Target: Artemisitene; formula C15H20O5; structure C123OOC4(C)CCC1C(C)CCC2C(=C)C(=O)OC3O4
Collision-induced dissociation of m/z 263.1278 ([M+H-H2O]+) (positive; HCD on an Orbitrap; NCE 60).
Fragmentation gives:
S (>30%):
43.0177	91.0539	105.0696	131.0853	159.0803
M (5-30%):
79.0539	93.0695	95.0489	109.0645	119.0852	142.0776
